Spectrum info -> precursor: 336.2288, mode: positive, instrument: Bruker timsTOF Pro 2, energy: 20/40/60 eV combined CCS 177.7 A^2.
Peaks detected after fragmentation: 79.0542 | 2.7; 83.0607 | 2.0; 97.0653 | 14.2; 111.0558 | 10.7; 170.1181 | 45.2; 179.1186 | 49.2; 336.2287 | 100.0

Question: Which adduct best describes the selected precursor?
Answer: [M+H]+
Question: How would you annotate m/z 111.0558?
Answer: C5H7N2O+
Question: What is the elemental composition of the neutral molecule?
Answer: C18H29N3O3
Question: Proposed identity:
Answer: 4-{[(2R,3S)-2-(1-methyl-1H-imidazol-2-yl)oxan-3-yl]methyl}-1,9-dioxa-4-azaspiro[5.5]undecane
Question: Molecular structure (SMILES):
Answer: Cn1ccnc1C1OCCCC1CN1CCOC2(CCOCC2)C1
